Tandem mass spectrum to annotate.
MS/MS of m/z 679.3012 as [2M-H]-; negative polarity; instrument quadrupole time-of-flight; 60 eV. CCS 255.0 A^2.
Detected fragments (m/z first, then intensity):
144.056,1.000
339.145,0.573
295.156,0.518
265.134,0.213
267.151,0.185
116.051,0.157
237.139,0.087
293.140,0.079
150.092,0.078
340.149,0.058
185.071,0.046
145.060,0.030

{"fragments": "339.145 C18H19N4O3-, 150.092 C9H12NO-, 144.056 C8H6N3-", "formula": "C18H20N4O3", "rdbe": "11", "groups": "carboxylic acid, amide, benzene ring, pyrrolidine", "smiles": "O=C(O)C1CC2CCCCC2N1C(=O)c1ccc(-n2ccnn2)cc1"}
